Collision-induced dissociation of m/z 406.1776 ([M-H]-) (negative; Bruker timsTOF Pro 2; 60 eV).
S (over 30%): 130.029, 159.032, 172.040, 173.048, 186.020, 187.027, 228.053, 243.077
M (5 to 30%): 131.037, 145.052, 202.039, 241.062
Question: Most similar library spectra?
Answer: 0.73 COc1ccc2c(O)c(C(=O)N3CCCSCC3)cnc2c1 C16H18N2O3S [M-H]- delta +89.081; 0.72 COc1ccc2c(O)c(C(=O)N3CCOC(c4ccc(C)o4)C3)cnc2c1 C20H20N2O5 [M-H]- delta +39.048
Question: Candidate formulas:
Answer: C23H25N3O4 (+0.9 ppm), C15H30ClN7O2S (-5.3 ppm), C21H24F3N3O2 (+6.9 ppm); 105 CHNOPSFCl formulas within 10 ppm
Question: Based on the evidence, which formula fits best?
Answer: C23H25N3O4
Question: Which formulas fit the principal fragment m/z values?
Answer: 186.020 C10H4NO3-, 173.048 C10H7NO2-, 172.040 C10H6NO2-
Question: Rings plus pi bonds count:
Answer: 13
Question: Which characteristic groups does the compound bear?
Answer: amide, methoxy, aniline nitrogen, benzene ring, pyridine, piperazine
Question: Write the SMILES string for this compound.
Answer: CCOc1ccccc1N1CCN(C(=O)c2cnc3cc(OC)ccc3c2O)CC1
